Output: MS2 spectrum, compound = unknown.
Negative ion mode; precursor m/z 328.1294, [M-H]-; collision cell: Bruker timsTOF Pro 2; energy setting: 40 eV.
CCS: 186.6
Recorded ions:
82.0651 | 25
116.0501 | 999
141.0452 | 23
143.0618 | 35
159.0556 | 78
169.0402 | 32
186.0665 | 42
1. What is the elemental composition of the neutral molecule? C17H19N3O4
2. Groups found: carboxylic acid; amide; methoxy; benzene ring; pyrrolidine; pyrazole
3. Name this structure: 2-(methoxymethyl)-1-(1-phenyl-1H-pyrazole-5-carbonyl)pyrrolidine-2-carboxylic acid
4. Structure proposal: COCC1(C(=O)O)CCCN1C(=O)c1ccnn1-c1ccccc1
